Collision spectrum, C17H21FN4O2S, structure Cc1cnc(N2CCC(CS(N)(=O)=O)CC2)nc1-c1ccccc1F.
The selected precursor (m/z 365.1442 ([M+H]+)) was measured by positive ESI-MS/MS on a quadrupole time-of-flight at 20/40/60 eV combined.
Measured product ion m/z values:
<x>135.061 187.067 188.075 202.085 203.096 204.095 216.093 228.094 230.109 242.109 244.124 256.125 270.140 282.140 284.156 365.145</x>
<height>3 5 3 3 4 5 47 5 19 9 6 7 5 2 17 100</height>
<label>"" "C11H8FN2+" "" "" "" "C11H11FN3+" "C12H11FN3+" "C13H11FN3+" "C13H13FN3+" "C14H13FN3+" "C14H15FN3+" "C15H15FN3+" "C16H17FN3+" "C17H17FN3+" "C17H19FN3+" "C17H22FN4O2S+"</label>
Collision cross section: 185.9
